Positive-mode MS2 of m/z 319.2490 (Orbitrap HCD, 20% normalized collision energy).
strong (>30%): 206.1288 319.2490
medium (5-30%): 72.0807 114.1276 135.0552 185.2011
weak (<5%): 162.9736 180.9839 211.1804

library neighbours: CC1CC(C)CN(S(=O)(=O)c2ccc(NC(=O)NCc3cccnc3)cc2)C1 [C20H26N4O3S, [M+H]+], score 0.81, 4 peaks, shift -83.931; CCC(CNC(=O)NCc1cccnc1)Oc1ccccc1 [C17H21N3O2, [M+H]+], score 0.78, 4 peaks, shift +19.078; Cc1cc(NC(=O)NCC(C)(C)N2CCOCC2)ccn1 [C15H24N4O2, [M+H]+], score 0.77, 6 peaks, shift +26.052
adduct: [M+H]+
neutral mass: 318.2420
candidate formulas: C18H30N4O (-0.7 ppm), C17H34O5 (+3.5 ppm), C11H27FN10 (+4.1 ppm), C15H31FN4O2 (-4.3 ppm); 5 CHNOPSFCl formulas within 5 ppm
formula: C18H30N4O
fragments: 206.1288 C11H16N3O+; 135.0552 C7H7N2O+; 72.0807 C4H10N+
smiles: CC1CC(C)CN(C(C)(C)CNC(=O)NCc2cccnc2)C1
